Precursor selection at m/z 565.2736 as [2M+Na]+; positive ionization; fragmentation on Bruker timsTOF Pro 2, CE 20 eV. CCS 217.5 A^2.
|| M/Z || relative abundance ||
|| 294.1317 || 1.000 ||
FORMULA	C13H21NO5
